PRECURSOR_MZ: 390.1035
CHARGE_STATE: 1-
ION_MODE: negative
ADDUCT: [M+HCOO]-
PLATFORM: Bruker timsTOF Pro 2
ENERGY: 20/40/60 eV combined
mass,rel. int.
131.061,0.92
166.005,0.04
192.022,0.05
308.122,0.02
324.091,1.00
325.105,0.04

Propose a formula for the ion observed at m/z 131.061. C8H7N2-. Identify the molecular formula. C18H17ClFN3O. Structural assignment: Cc1nc2ccccc2n1CCNC(=O)Cc1c(F)cccc1Cl. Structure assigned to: 2-(2-chloro-6-fluorophenyl)-N-[2-(2-methyl-1H-1,3-benzodiazol-1-yl)ethyl]acetamide.
